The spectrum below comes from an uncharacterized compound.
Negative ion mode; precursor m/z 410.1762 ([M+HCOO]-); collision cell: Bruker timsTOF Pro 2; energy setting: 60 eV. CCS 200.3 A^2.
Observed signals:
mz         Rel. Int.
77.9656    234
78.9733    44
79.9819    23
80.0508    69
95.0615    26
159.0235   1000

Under [M+HCOO]-, neutral M equals 410.1762 - 44.9982 = 365.1780 Da.
Elemental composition C18H27N3O3S (+1.9 ppm, RDBE 7), picked from 52 formulas within 10 ppm.
MS2 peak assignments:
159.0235 C5H7N2O2S-, loss of C14H21NO3
80.0508 C5H6N-, loss of C14H22N2O5S
78.9733 HNO2S-, loss of C19H27N2O3
77.9656 NO2S-, loss of C19H28N2O3
Interpreted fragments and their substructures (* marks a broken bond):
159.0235 *c1cc(S(N)(=O)=O)cn1C
80.0508 *c1cc(*)n(C)c1
78.9733 *S(N)(=O)=O
77.9656 *S(N)(=O)=O
Note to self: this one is Cn1cc(S(N)(=O)=O)cc1C(=O)NCCC12CC3CC(CC(C3)C1)C2, C18H27N3O3S.
